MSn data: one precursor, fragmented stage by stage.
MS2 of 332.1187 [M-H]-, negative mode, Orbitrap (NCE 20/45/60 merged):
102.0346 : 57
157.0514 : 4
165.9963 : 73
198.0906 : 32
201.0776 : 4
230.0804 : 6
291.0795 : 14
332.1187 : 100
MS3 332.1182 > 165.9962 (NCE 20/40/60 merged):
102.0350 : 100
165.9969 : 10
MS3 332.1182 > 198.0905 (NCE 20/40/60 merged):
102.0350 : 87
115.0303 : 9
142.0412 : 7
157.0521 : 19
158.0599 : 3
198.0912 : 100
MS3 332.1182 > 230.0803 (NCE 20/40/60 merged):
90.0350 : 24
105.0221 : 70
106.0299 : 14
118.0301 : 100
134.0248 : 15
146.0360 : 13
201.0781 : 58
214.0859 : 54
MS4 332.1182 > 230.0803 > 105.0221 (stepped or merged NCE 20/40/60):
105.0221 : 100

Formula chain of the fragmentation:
C15H18N5O2S- -(C8H14N4)-> C7H4NO2S-
C15H18N5O2S- -(C4H8NO2S)-> C11H10N4-
FORMULA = C15H19N5O2S
SMILES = C=CCNc1n[nH]c(-c2cccc(S(=O)(=O)N3CCCC3)c2)n1
